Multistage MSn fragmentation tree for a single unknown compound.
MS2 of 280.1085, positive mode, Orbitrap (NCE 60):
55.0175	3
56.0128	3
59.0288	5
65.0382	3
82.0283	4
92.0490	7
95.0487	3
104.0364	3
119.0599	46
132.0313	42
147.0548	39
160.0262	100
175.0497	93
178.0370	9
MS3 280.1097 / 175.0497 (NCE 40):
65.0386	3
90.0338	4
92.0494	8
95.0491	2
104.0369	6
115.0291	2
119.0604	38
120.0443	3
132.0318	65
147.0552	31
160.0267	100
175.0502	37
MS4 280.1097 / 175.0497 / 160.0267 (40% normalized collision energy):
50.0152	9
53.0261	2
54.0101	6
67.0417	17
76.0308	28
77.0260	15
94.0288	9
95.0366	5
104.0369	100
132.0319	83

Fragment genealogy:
C13H15FN3O3+, minus C4H8FNO gives C9H7N2O2+, minus CH3 gives C8H4N2O2+
What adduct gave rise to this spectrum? [M+H]+. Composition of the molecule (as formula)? C13H14FN3O3. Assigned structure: COc1cccc2c(C(=O)N3CC(F)(CO)C3)cnn12.
